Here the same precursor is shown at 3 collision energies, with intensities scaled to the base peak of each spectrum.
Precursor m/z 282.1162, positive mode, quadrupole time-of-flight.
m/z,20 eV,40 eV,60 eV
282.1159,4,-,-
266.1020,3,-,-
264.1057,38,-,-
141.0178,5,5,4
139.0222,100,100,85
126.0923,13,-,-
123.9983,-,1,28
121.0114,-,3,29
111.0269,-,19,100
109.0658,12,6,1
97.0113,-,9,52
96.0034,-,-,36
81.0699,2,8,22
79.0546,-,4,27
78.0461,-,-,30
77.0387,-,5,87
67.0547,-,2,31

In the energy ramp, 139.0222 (C7H7OS+) starts as the base peak and 111.0269 (C6H7S+) ends as it.
Precursor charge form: [M+H]+
What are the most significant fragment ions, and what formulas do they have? 264.1057 C14H18NO2S+; 139.0222 C7H7OS+; 126.0923 C7H12NO+; 123.9983 C6H4OS+; 121.0114 C7H5S+; 111.0269 C6H7S+; 109.0658 C7H9O+; 97.0113 C5H5S+
What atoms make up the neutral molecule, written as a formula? C14H19NO3S
Elucidated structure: CCc1ccsc1C(=O)NC1CCCCC1C(=O)O
